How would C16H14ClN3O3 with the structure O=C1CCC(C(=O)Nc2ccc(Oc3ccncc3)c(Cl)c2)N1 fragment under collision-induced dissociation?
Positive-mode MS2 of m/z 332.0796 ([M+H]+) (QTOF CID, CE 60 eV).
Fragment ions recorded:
up to 5%: 259.0638 130.0654 127.0187. 5 to 30%: 247.0276 245.0481 221.0479 220.0401 205.0286 185.0714 164.0266 157.0767 143.0134 96.0449 84.0451. over 30%: 79.0422.
CCS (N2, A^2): 187.3
